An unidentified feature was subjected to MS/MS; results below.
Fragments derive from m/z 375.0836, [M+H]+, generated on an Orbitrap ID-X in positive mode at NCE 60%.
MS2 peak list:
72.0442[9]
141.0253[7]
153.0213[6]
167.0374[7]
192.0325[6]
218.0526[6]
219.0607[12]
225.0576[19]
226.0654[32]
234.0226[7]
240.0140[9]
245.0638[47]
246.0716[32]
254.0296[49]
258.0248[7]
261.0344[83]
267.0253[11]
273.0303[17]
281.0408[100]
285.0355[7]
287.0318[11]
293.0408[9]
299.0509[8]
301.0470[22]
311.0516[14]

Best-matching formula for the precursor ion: C15H15ClF3N4O2+
Q: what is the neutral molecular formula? C15H14ClF3N4O2
Unsaturation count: 9
Structure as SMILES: Cc1[nH]c2c(N3CCOC(CO)C3)c(C#N)c(C(F)(F)F)nc2c1Cl
